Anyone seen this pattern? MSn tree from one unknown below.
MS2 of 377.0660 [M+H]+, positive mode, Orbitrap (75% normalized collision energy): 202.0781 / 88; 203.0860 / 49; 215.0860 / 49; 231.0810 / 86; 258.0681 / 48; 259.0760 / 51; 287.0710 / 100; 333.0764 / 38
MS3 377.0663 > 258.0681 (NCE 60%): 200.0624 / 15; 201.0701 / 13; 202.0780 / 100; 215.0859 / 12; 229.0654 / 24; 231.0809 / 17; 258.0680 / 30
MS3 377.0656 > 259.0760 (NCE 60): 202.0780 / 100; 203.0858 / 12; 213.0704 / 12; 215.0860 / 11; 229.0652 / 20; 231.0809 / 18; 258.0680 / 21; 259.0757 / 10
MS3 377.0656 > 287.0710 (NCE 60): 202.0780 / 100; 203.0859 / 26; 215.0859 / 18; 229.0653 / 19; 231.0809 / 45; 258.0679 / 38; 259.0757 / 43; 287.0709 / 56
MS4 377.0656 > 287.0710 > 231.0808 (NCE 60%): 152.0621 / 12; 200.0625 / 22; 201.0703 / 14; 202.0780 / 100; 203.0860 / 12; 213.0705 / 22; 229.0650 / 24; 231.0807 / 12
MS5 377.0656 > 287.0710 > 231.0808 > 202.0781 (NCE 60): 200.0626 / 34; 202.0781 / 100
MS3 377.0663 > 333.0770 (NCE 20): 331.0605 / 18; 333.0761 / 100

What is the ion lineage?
C21H13O7+ -(C3H3O5)-> C18H10O2+
C21H13O7+ -(C3H2O5)-> C18H11O2+
C21H13O7+ -(C2H2O4)-> C19H11O3+ -(C2O2)-> C17H11O+ -(CHO)-> C16H10+
C21H13O7+ -(CO2)-> C20H13O5+
{"formula": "C21H12O7", "smiles": "O=C(O)c1ccc2c(c1)C(=O)OC21c2ccc(O)cc2Oc2cc(O)ccc21", "name": "5-Carboxyfluorescein"}
